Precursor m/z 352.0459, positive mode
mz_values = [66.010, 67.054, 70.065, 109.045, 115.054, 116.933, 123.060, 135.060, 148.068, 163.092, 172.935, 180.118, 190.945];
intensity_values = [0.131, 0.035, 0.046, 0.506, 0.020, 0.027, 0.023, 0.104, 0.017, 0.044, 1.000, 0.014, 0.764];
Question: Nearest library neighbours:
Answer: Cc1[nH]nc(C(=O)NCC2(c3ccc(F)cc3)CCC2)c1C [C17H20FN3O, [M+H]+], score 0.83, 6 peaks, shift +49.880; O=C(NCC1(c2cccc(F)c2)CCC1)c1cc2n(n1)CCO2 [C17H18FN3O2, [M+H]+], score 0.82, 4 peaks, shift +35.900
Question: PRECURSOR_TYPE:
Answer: [M+H]+
Question: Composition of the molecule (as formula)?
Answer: C15H15BrFN3O
Question: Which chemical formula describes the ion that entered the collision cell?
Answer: C15H16BrFN3O+
Question: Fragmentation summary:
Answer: 172.935 C4H2BrN2O+, 163.092 C11H12F+, 135.060 C9H8F+, 109.045 C7H6F+, 70.065 C4H8N+, 67.054 C5H7+, 66.010 C4H2O+
Question: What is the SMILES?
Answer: O=C(c1[nH]ncc1Br)N1CCCC1Cc1cccc(F)c1
Question: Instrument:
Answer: Orbitrap ID-X
Question: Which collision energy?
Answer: NCE 60
